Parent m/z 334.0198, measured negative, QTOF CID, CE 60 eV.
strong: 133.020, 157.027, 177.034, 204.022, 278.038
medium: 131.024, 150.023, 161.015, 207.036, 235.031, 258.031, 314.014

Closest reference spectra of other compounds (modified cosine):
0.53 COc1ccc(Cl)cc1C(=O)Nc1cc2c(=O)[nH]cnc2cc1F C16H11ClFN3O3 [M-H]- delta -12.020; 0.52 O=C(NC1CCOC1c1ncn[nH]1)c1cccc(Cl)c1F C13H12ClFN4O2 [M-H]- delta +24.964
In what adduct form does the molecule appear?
[M-H]-
Exact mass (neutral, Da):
335.0273
Candidate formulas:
C15H8ClF2N3O2 (-0.7 ppm), C10H5F4N5O4 (-2.1 ppm), C10H20Cl2NO3PS (-2.3 ppm), C12H15Cl2N3O2S (+2.6 ppm), C8H10F4N3O5P (-7.0 ppm); 98 CHNOPSFCl formulas within 10 ppm
Predicted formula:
C15H8ClF2N3O2
What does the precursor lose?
FH (hydrogen fluoride) to 314.014
Name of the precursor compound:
3-chloro-2-fluoro-N-(7-fluoro-4-oxo-3,4-dihydroquinazolin-6-yl)benzamide
Write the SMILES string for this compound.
O=C(Nc1cc2c(=O)[nH]cnc2cc1F)c1cccc(Cl)c1F
